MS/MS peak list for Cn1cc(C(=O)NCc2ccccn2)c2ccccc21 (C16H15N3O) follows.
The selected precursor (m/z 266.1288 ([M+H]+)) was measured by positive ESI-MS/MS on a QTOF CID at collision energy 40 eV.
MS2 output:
mz           rel_int      ion
--------------------------------------
158.061      100          C10H8NO+
130.066      19           C9H8N+
103.055      6
77.039       2            C6H5+
CCS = 161.8
